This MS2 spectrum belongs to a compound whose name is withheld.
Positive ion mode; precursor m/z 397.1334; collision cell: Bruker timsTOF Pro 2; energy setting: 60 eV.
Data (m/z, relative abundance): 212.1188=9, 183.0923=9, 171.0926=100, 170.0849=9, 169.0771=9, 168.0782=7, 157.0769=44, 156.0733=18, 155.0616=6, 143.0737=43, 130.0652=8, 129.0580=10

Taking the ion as [M+H]+, the neutral mass is 397.1334 - 1.0073 = 396.1261 Da.
Candidate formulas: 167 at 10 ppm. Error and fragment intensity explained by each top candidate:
C13H20N10OS2 -0.4 ppm, 100%
C20H20N4O3S +1.3 ppm, 100%
C18H22F2N4S2 +1.8 ppm, 100%
C15H15F3N8O2 -2.2 ppm, 100%
Tied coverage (C20H20N4O3S / C13H20N10OS2). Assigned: C20H20N4O3S | +1.3 ppm | RDBE 13
Product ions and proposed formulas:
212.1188 C13H14N3+, loss of C7H7NO3S
183.0923 C12H11N2+, loss of C8H10N2O3S
171.0926 C11H11N2+, loss of C9H10N2O3S
169.0771 C11H9N2+, loss of C9H12N2O3S
157.0769 C10H9N2+, loss of C10H12N2O3S
155.0616 C10H7N2+, loss of C10H14N2O3S
130.0652 C9H8N+, loss of C11H13N3O3S
129.0580 C9H7N+, loss of C11H14N3O3S
Likely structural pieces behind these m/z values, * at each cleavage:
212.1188 *N1CCN(c2cncc3ccccc23)CC1
130.0652 *c1cncc2ccccc12
129.0580 *c1cncc2ccccc12
Verdict: NC(=O)c1cccc(S(=O)(=O)N2CCN(c3cncc4ccccc34)CC2)c1 (formula C20H20N4O3S).
